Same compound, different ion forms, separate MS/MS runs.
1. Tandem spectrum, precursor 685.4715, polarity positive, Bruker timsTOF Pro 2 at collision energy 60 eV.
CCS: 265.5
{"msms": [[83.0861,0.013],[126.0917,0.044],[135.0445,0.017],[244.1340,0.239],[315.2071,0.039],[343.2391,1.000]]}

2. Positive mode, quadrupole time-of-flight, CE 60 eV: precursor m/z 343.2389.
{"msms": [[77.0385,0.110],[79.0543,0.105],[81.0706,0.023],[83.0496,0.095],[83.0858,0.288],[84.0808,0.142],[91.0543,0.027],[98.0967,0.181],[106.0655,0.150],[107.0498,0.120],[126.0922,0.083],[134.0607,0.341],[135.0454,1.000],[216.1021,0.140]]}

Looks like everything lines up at 342.2321 from 685.4715 as [2M+H]+, 342.2316 from 343.2389 as [M+H]+ neutral.
formula	C21H30N2O2
fragments	from the [2M+H]+ precursor, 343.2391 C21H31N2O2+; 315.2071 C19H27N2O2+; 244.1340 C15H18NO2+; 126.0917 C7H12NO+
smiles	CCC1(C(=O)Nc2ccc(C(=O)N3CCCC(C)C3)cc2C)CCC1
